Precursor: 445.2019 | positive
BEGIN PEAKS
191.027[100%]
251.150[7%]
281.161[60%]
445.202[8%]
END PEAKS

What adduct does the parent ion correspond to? [M+H]+
Which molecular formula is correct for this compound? C21H28N6O3S
Candidate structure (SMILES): CCn1c(C2CCN(C(=O)c3sc(-n4cccc4)nc3C)CC2)nn(CCOC)c1=O
Instrument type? Orbitrap ID-X
CE: 20% (normalized)
